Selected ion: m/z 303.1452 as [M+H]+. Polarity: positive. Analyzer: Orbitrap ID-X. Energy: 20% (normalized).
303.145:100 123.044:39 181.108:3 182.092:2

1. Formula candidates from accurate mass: C15H18N4O3 (+0.1 ppm), C13H20F2N4S (+0.8 ppm), C11H22F3N2O2P (+2.7 ppm), C10H19ClN8O (+2.9 ppm), C9H19N8O2P (+3.5 ppm); 16 CHNOPSFCl formulas within 5 ppm
2. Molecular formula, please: C15H18N4O3
3. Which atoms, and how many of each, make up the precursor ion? C15H19N4O3+
4. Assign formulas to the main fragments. 123.044 C7H7O2+
5. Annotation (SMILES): Cc1cc(C(=O)Nc2nn(C)c3c2CC(C)C(=O)N3)c(C)o1
